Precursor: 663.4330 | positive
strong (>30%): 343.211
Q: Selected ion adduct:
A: [2M+Na]+
Q: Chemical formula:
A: C17H28N4O2
Q: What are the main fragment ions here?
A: 343.211 C17H28N4NaO2+
Q: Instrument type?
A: Bruker timsTOF Pro 2
Q: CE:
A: 40 eV
Q: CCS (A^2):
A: 264.0
